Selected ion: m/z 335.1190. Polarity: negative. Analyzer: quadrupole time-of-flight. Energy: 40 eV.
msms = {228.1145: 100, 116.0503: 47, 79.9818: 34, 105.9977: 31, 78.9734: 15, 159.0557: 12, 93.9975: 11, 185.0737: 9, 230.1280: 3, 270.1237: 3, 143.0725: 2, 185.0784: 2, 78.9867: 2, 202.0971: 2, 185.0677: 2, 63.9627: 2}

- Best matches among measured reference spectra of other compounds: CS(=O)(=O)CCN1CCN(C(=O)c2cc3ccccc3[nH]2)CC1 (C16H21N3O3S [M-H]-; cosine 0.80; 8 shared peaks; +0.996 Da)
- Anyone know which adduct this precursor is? [M-H]-
- Which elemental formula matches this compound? C15H20N4O3S
- Product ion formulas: 230.1280 C13H16N3O-; 228.1145 C13H14N3O-; 185.0737 C11H9N2O-; 116.0503 C8H6N-; 105.9977 C2H4NO2S-; 93.9975 CH4NO2S-; 79.9818 H2NO2S-; 78.9734 HNO2S-
- Rings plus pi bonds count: 8
- Compound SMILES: NS(=O)(=O)CCN1CCN(C(=O)c2cc3ccccc3[nH]2)CC1
